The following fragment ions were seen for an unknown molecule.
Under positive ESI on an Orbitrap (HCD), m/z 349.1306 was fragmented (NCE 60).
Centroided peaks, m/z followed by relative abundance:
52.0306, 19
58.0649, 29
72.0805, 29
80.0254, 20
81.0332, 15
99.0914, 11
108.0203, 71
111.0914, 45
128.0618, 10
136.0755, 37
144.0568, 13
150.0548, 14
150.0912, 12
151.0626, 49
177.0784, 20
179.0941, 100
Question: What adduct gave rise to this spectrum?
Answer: [M+H]+
Question: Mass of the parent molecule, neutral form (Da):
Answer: 348.1241
Question: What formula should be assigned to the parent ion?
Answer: C18H22ClN2O3+
Question: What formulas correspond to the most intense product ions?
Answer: 136.0755 C8H10NO+; 111.0914 C6H11N2+; 72.0805 C4H10N+
Question: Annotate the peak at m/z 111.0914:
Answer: C6H11N2+
Question: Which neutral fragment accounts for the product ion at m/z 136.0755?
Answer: C10H12ClNO2
Question: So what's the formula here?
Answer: C18H21ClN2O3
Question: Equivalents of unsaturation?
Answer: 9
Question: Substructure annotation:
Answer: amide, tertiary amine, benzene ring, piperazine, furan, aryl chloride
Question: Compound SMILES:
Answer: CCN1CCN(C(=O)c2ccc(COc3cccc(Cl)c3)o2)CC1
